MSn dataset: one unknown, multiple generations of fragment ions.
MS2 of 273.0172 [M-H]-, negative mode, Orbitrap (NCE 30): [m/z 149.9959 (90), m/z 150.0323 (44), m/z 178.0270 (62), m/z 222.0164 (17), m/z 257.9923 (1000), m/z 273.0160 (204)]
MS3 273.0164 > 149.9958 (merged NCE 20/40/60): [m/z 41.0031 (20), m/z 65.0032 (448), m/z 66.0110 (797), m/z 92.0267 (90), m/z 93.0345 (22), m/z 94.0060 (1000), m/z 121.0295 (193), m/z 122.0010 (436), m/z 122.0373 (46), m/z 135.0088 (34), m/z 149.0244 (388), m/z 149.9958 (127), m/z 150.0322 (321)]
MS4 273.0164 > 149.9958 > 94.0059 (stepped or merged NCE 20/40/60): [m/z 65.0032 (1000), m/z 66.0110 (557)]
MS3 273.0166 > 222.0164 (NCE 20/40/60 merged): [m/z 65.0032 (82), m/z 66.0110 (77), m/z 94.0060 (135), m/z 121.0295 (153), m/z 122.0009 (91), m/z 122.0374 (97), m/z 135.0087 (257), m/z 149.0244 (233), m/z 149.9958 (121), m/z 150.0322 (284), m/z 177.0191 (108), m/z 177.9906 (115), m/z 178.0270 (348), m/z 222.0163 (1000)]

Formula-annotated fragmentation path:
C11H10ClO6- -(C4H8ClO2)-> C7H2O4- -(C2O2)-> C5H2O2-
C11H10ClO6- -(CH4Cl)-> C10H6O6-
FORMULA: C11H11ClO6
CLASS: Benzenoids > Benzene and substituted derivatives > Benzoic acids and derivatives
SMILES: COc1c(O)c(Cl)c2c(c1O)C(=O)OC(C)C2O
